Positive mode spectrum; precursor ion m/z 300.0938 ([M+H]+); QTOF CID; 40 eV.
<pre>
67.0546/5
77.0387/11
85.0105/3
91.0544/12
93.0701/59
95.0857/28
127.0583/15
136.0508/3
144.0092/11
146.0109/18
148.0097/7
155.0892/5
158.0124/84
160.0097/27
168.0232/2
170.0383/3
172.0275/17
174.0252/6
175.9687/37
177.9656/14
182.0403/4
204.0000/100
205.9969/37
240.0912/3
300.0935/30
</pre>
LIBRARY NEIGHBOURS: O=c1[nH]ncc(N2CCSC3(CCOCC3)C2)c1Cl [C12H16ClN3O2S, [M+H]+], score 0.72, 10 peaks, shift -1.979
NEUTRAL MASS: 299.0859
CANDIDATE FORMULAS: C13H18ClN3OS (+2.0 ppm), C8H13ClF3N7 (-2.6 ppm), C11H9N9O2 (-4.7 ppm), C13H12F3N3O2 (-5.5 ppm), C14H16F2NO2P (-7.2 ppm); 40 CHNOPSFCl formulas within 10 ppm
FORMULA: C13H18ClN3OS
SMILES: O=c1[nH]ncc(N2CCSC3(CCCCC3)C2)c1Cl
